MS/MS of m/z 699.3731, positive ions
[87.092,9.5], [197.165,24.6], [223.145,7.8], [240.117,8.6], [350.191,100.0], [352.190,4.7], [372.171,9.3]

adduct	[2M+H]+
neutral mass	349.1824
formula	C18H27N3O2S
smiles	O=C(NCCc1cccs1)NC1CCN(C(=O)C2CCCCC2)C1
instrument	Bruker timsTOF Pro 2
collision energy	20/40/60 eV combined
ccs	260.3
